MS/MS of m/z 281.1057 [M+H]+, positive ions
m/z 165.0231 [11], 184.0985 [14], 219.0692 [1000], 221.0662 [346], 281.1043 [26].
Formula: C14H17ClN2O2
Rdbe: 7
Smiles: N#Cc1cccc(Cl)c1N1CCCC(OCCO)C1
Instrument: Bruker timsTOF Pro 2
Collision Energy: 20 eV
Ccs: 156.3
